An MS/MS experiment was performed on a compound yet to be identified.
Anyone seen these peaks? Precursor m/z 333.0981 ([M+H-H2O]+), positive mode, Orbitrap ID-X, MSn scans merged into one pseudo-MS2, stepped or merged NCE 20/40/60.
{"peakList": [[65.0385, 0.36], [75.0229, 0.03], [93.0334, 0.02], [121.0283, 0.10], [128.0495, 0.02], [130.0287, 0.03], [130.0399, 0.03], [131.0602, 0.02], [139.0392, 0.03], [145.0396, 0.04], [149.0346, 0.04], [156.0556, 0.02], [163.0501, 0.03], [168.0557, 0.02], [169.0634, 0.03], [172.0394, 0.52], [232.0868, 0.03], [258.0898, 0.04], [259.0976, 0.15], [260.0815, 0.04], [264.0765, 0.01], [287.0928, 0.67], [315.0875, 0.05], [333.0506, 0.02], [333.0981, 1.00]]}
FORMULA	C18H14N4O4
SMILES	O=C(O)c1cccc(Nc2nccc(Nc3ccccc3C(=O)O)n2)c1
NAME	Bisanilinopyrimidine, 3q
